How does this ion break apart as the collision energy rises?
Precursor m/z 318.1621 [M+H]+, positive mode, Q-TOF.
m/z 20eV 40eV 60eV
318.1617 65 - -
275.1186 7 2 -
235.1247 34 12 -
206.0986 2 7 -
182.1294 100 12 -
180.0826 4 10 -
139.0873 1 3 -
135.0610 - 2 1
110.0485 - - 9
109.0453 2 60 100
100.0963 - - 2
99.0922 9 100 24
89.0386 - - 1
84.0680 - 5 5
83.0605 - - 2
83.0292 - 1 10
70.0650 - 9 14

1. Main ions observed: 235.1247 C13H16FN2O+, 109.0453 C7H6F+, 99.0922 C5H11N2+, 70.0650 C4H8N+
2. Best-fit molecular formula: C17H20FN3O2
3. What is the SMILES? Cc1cc(CN2CCN(C(=O)Cc3ccc(F)cc3)CC2)no1
